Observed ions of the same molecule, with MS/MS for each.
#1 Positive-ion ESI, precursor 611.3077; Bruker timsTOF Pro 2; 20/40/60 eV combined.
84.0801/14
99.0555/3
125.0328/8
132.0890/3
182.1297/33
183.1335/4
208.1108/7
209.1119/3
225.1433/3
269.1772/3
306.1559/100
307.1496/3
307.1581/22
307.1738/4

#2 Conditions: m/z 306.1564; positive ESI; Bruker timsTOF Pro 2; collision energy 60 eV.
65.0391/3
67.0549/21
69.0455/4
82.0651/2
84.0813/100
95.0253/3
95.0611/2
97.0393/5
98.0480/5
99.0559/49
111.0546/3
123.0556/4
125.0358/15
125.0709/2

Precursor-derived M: 305.1502 from 611.3077 as [2M+H]+; 305.1491 from 306.1564 as [M+H]+.
Formula	C14H19N5O3
Fragments	from the [M+H]+ precursor, 125.0358 C5H5N2O2+, 99.0559 C4H7N2O+, 97.0393 C4H5N2O+, 84.0813 C5H10N+, 67.0549 C5H7+
Smiles	Cn1cc(OC2CCCC2NC(=O)c2c[nH]c(=O)n2C)cn1
Name	3-methyl-N-[(1S,2R)-2-[(1-methyl-1H-pyrazol-4-yl)oxy]cyclopentyl]-2-oxo-2,3-dihydro-1H-imidazole-4-carboxamide
